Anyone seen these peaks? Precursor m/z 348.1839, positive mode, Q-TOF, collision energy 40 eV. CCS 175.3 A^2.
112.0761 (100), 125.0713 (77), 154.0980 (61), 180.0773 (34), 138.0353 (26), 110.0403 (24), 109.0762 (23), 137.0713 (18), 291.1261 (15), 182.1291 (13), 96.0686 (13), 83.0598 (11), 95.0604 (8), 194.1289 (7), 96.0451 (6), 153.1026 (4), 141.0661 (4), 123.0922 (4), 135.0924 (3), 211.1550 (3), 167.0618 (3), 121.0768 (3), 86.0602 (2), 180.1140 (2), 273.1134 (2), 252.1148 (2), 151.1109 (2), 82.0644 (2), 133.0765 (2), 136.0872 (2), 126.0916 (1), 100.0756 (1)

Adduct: [M+H]+. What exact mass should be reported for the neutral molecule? 347.1758. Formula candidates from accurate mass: C17H22FN5O2 (+2.5 ppm), C14H26ClF4N3 (+4.3 ppm), C12H22F5N5O (+6.3 ppm), C16H30ClN3OS (-9.2 ppm); 39 CHNOPSFCl formulas within 10 ppm. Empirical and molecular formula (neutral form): C17H22FN5O2. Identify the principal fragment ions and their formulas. 154.0980 C7H12N3O+, 125.0713 C6H9N2O+, 112.0761 C6H10NO+. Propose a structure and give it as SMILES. C1(CNC(=O)Cc2ncccc2F)OCCN(C)C1c1cncn1C.
